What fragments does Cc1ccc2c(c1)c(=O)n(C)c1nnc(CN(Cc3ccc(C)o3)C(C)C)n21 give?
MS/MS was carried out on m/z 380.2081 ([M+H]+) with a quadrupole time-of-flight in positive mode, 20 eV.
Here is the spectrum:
95.0497,45 C6H7O+; 166.1229,4 C10H16NO+; 215.0931,70 C11H11N4O+; 227.0933,26 C12H11N4O+; 286.1667,100 C15H20N5O+
CCS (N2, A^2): 191.2
